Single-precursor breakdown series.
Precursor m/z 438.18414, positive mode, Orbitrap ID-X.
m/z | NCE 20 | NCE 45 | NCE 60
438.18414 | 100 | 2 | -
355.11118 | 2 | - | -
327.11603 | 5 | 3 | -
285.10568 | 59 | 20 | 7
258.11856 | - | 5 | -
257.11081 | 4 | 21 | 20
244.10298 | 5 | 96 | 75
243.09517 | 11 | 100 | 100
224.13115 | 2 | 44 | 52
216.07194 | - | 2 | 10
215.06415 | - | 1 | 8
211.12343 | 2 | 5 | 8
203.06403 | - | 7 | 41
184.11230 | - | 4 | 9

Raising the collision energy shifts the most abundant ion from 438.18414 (C24H28N3O3S+) to 243.09517 (C14H15N2S+).
1. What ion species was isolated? [M+H]+
2. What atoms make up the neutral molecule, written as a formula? C24H27N3O3S
3. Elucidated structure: COc1ccc(OC)c(NC(=O)CSC2=NC3(CCCC3)N=C2c2ccc(C)cc2)c1
